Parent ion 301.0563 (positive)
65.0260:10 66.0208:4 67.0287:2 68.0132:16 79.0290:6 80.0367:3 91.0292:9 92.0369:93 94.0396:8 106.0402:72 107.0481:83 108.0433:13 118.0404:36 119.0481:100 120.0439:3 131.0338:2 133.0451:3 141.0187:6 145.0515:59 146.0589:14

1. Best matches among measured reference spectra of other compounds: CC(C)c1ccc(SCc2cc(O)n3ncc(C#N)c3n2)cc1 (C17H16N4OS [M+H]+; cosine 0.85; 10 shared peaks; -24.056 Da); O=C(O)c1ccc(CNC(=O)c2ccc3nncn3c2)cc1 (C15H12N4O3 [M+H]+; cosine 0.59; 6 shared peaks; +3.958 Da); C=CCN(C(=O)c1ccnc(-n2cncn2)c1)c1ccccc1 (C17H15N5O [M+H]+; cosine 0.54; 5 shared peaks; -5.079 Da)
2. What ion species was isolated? [M+H]+
3. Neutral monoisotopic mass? 300.0481
4. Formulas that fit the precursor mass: C14H9FN4OS (+3.0 ppm), C13H11ClF2N2O2 (+4.4 ppm), C11H7F3N4O3 (+6.7 ppm); 60 CHNOPSFCl formulas within 10 ppm
5. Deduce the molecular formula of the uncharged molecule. C14H9FN4OS
6. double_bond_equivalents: 12
7. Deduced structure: N#Cc1cnn2c(O)cc(CSc3ccccc3F)nc12
8. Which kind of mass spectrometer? Bruker timsTOF Pro 2
9. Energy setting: 60 eV
10. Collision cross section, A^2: 164.4
